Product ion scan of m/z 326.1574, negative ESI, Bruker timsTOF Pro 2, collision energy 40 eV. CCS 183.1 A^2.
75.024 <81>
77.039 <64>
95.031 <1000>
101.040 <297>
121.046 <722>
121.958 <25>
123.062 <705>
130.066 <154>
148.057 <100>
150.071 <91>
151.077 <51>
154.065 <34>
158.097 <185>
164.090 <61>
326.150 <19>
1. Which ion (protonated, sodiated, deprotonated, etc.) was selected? [M-H]-
2. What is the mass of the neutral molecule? 327.1635
3. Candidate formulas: C12H24ClF2N5O (+2.8 ppm), C20H22FNO2 (+3.7 ppm), C9H22FN7O5 (-6.0 ppm), C15H22F5NO (+7.7 ppm), C13H19F2N7O (+8.4 ppm); 30 CHNOPSFCl formulas within 10 ppm
4. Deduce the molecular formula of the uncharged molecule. C20H22FNO2
5. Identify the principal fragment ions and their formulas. 158.097 C11H12N-, 150.071 C9H9FN-, 148.057 C9H7FN-, 130.066 C9H8N-, 123.062 C8H8F-, 121.046 C8H6F-, 101.040 C8H5-, 95.031 C6H4F-
6. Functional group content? carboxylic acid, tertiary amine, benzene ring, piperidine, aryl fluoride
7. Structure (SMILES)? CC(c1cccc(F)c1)N1CCC(c2ccccc2C(=O)O)CC1
